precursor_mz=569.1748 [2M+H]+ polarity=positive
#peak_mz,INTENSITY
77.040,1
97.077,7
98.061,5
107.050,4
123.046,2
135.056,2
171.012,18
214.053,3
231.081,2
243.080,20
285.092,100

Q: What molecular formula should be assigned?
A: C12H16N2O4S
Q: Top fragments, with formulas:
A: 171.012 C7H7O3S+; 107.050 C7H7O+; 98.061 C5H8NO+; 97.077 C5H9N2+
Q: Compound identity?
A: 1-(4-methoxybenzenesulfonyl)-1,4-diazepan-5-one
Q: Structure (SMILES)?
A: COc1ccc(S(=O)(=O)N2CCNC(=O)CC2)cc1
Q: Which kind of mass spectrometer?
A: Bruker timsTOF Pro 2
Q: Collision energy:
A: stepped 20/40/60 eV
Q: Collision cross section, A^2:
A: 226.6
